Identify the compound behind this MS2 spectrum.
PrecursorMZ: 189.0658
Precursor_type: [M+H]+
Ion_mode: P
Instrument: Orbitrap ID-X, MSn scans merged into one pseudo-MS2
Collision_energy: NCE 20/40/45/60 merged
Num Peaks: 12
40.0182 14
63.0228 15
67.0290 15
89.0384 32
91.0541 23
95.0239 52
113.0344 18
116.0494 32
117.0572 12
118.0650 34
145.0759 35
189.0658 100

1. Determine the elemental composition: C10H8N2O2
2. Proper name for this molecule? 1-phenyl-1H-imidazole-5-carboxylic acid
3. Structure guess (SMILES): O=C(O)c1cncn1-c1ccccc1
